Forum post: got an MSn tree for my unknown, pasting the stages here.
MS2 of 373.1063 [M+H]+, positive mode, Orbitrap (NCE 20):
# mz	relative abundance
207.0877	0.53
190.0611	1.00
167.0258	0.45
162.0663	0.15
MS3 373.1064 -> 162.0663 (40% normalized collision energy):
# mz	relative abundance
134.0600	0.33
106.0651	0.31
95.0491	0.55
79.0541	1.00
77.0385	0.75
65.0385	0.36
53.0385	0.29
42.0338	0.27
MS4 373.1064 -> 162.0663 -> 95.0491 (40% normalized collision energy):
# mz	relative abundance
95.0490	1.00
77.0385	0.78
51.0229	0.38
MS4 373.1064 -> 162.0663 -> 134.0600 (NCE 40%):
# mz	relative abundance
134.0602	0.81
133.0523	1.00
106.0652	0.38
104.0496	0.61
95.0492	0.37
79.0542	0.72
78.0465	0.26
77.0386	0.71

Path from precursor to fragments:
C18H18ClN4O3+ -(C10H10ClNO2)-> C8H8N3O+ -(N2)-> C8H8NO+
1. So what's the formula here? C18H17ClN4O3
2. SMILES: C(=O)(Cc1c(C)nc2cc[nH]n2c1=O)NC1CCOc2c(Cl)cccc21
